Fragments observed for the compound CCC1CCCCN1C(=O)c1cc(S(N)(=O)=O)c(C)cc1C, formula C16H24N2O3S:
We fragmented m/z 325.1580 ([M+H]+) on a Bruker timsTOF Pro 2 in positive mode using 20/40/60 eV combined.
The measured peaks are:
m (5 to 30%)	244.170 / 103.054 / 131.049 / 166.009 / 195.011 / 260.165 / 167.016 / 133.065 / 215.131
s (over 30%)	325.159 / 212.038
CCS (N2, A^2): 177.5
